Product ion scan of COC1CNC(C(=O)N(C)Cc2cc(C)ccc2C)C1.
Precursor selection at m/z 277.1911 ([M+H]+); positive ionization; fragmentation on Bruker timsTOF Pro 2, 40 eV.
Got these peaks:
S [> 30 %]	119.086
M [5–30 %]	100.076; 91.055
W [≤ 5 %]	117.071; 104.062; 103.054; 68.050
